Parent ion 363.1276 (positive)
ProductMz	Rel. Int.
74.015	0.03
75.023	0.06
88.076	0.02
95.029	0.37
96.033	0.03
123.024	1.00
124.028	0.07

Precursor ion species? [M+H]+. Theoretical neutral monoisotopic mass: 362.1197. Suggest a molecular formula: C19H20ClFN2O2. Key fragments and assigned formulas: 123.024 C7H4FO+; 95.029 C6H4F+; 75.023 C6H3+. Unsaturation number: 10. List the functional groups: amide, tertiary amine, benzene ring, morpholine, aryl fluoride, aryl chloride. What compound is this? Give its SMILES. O=C(NCC(c1ccc(Cl)cc1)N1CCOCC1)c1ccccc1F. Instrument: Bruker timsTOF Pro 2. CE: 60 eV. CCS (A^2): 184.7.
